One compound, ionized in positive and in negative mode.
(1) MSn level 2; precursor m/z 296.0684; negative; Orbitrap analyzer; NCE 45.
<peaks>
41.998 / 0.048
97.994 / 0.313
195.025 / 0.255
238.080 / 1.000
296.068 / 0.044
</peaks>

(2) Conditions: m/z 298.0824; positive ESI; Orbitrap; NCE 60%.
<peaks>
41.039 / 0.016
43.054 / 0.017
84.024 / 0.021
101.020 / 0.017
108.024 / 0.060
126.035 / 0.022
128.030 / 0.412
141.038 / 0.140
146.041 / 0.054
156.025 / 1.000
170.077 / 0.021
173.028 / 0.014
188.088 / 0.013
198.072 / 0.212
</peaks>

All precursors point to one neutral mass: 297.0757 from 296.0684 as [M-H]-; 297.0751 from 298.0824 as [M+H]+.
Deduce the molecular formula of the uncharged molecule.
C13H13F2N3OS
Which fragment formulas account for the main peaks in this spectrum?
from the [M-H]- precursor, 97.994 C3H2N2S-; 41.998 CNO-
Annotated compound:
3,5-difluoro-4-(propylamino)-N-(1,3-thiazol-2-yl)benzamide
Structure, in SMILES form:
CCCNc1c(F)cc(C(=O)Nc2nccs2)cc1F
